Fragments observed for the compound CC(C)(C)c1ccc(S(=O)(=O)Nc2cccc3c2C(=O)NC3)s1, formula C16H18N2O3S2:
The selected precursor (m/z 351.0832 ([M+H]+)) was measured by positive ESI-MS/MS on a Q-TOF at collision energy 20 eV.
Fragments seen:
5 to 30%: 203.0202, 147.0560, 351.0841. over 30%: 211.0183.
CCS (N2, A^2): 178.1
